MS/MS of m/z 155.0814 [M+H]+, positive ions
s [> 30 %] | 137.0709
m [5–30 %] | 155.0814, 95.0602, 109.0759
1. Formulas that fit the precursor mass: C7H10N2O2 (-0.7 ppm)
2. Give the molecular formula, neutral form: C7H10N2O2
3. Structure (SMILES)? Cn1ccc(CCC(=O)O)n1
4. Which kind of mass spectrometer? Orbitrap ID-X
5. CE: NCE 15%
